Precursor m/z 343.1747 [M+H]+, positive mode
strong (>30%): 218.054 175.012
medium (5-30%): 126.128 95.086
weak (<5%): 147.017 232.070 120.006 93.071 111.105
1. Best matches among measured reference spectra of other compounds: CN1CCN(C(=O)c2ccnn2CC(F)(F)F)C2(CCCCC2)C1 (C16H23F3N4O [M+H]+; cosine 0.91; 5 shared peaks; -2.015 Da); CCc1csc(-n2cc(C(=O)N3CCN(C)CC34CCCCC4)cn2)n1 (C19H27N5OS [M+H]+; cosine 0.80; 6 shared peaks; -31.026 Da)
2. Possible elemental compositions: C16H21F3N4O (+2.0 ppm), C15H32Cl2N2S (+3.2 ppm), C9H24FN8O3P (-5.5 ppm); 49 CHNOPSFCl formulas within 10 ppm
3. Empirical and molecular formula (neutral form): C16H21F3N4O
4. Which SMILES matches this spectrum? CN1CCN(C(=O)c2cnc(C(F)(F)F)nc2)C2(CCCCC2)C1
5. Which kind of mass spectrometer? Bruker timsTOF Pro 2
6. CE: 40 eV
7. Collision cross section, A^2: 182.0
